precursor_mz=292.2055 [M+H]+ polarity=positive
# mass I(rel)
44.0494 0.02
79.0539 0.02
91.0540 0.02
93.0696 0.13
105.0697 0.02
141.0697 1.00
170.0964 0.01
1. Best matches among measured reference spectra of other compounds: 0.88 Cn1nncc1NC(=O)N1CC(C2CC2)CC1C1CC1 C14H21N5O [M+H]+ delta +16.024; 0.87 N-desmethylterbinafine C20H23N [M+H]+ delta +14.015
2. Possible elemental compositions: C11H23F2N7 (-0.3 ppm), C13H29N3O2S (+0.6 ppm), C21H25N (-1.6 ppm)
3. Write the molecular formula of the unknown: C21H25N
4. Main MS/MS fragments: 141.0697 C11H9+; 93.0696 C7H9+
5. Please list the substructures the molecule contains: tertiary amine, benzene ring, alkyne
6. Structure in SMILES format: CN(CC=CC#CC(C)(C)C)Cc1cccc2ccccc12
7. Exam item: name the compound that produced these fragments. terbinafine
8. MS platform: Orbitrap ID-X
9. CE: NCE 30
